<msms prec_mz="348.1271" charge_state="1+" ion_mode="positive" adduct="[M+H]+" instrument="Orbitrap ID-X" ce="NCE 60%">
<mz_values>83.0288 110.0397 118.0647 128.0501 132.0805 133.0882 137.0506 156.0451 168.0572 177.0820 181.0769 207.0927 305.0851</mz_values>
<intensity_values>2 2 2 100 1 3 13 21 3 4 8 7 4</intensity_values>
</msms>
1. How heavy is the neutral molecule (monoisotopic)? 347.1201
2. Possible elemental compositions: C11H27ClN3O3PS (-0.3 ppm), C18H19ClFN3O (-0.7 ppm), C16H15F2N5O2 (+1.3 ppm), C10H21Cl2F2N7 (-1.5 ppm), C16H23F2NOS2 (+2.6 ppm); 33 CHNOPSFCl formulas within 5 ppm
3. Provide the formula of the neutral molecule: C18H19ClFN3O
4. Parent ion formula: C18H20ClFN3O+
5. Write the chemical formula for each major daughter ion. 305.0851 C16H15ClFN2O+; 207.0927 C11H12FN2O+; 181.0769 C9H10FN2O+; 177.0820 C10H10FN2+; 137.0506 C7H6FN2+
6. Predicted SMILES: Cc1cc(C(=O)N2CCN(c3cc(Cl)ccc3C)CC2)ncc1F
